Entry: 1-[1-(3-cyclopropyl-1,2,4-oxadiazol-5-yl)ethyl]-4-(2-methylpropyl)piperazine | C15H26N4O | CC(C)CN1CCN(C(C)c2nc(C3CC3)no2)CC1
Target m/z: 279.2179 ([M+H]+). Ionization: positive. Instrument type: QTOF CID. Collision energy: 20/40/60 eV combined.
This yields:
strong (>30%): 169.171 [C10H21N2+]
medium (5-30%): 84.081 [C5H10N+] 97.076 [C5H9N2+] 112.112 [C7H14N+] 279.218 [C15H27N4O+]
weak (<5%): 111.092 [C6H11N2+] 112.099 [C6H12N2+] 140.131 [C8H16N2+]
